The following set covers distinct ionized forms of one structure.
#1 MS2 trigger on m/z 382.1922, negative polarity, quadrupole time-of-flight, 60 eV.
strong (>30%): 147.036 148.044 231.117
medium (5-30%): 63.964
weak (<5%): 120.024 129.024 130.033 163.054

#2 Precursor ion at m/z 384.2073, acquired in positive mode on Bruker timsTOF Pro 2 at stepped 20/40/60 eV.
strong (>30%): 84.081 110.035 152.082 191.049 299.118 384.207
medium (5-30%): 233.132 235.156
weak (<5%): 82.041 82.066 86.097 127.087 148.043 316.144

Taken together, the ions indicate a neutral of 383.1995 from 382.1922 as [M-H]-, 383.2000 from 384.2073 as [M+H]+.
Best-fit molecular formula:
C17H29N5O3S
Product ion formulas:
from the [M-H]- precursor, 231.117 C10H19N2O2S-, 148.044 C5H10NO2S-, 63.964 O2S-
SMILES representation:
CCCn1cc(NC(=O)N2CCCC(S(=O)(=O)NC3CCCC3)C2)cn1
